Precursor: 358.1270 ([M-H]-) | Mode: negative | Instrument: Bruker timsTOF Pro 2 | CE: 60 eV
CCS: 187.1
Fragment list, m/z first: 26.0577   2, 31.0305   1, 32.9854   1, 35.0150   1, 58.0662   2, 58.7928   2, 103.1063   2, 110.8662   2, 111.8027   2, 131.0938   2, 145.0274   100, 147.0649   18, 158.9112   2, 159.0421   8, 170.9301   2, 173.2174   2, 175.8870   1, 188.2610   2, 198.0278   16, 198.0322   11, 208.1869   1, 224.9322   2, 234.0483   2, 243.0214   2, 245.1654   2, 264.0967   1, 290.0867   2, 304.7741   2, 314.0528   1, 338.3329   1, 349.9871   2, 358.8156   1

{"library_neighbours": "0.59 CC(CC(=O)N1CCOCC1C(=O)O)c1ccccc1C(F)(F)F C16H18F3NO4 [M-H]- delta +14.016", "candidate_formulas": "C23H21NOS (-0.3 ppm), C17H20F3NO4 (-0.5 ppm), C17H23F2NO3S (-6.7 ppm), C18H18F5NO (+9.5 ppm); 74 CHNOPSFCl formulas within 10 ppm", "formula": "C17H20F3NO4", "precursor_ion": "C17H19F3NO4-", "name": "2-(4-{3-[2-(trifluoromethyl)phenyl]butanoyl}morpholin-2-yl)acetic acid", "smiles": "CC(CC(=O)N1CCOC(CC(=O)O)C1)c1ccccc1C(F)(F)F"}
